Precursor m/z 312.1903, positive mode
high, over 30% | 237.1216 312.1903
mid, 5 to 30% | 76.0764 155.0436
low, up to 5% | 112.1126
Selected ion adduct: [M+H]+. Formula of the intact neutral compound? C13H24F3N3O2. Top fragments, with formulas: 237.1216 C10H16F3N2O+; 155.0436 C4H6F3N2O+; 112.1126 C7H14N+; 76.0764 C3H10NO+. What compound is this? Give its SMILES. C1CCC(CNC(=O)NCC(F)(F)F)(N(C)CCO)CC1. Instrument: Bruker timsTOF Pro 2. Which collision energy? 20 eV. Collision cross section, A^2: 165.7.
